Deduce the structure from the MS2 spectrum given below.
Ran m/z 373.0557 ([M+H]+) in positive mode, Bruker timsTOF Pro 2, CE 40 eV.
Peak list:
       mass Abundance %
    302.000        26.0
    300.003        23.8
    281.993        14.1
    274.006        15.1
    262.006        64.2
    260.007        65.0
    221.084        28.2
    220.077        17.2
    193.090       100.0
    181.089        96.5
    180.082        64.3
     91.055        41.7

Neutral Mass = 372.0473
Precursor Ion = C18H18BrN2O2+
Fragments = 260.007 C13H11BrN+, 193.090 C14H11N+, 181.089 C13H11N+, 180.082 C13H10N+, 91.055 C7H7+
Diagnostic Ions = 91.055 = benzyl/tropylium
Formula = C18H17BrN2O2
Groups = amide; lactam; benzene ring; aryl bromide
Smiles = CCC(=O)N1CC(=O)Nc2ccc(Br)cc2C1c1ccccc1
